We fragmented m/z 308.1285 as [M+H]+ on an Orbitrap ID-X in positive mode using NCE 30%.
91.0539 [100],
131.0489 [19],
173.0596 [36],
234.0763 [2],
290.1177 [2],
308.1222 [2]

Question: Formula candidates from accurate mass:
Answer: C11H19ClFN5O2 (+0.3 ppm), C12H17N7OS (-1.0 ppm), C19H17NO3 (+1.2 ppm), C16H18FNO4 (-2.5 ppm), C6H20Cl2FN9 (+3.1 ppm); 19 CHNOPSFCl formulas within 5 ppm
Question: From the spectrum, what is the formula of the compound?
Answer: C19H17NO3
Question: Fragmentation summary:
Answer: 173.0596 C11H9O2+, 131.0489 C9H7O+, 91.0539 C7H7+
Question: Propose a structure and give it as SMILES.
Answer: OC1=C(C(C)=O)C(c2ccccc2)N(Cc2ccccc2)C1=O
